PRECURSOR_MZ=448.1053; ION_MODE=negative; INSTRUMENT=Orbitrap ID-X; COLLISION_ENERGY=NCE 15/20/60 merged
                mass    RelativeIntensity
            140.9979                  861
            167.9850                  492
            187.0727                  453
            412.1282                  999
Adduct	[M+Cl]-
Candidate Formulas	C12H27F3N3O5PS (-0.5 ppm), C19H20ClN7O2 (-1.9 ppm), C15H29FN3O3PS2 (-3.1 ppm), C20H29ClNO2PS (+3.4 ppm); 85 CHNOPSFCl formulas within 5 ppm
Formula	C19H20ClN7O2
Fragments	412.1282 C19H19ClN7O2-
Groups	amide, methoxy, benzene ring, piperidine, pyrimidine, aryl chloride
Smiles	COc1ccc(Cl)cc1NC(=O)C1CCCN(c2cc(-n3cncn3)ncn2)C1
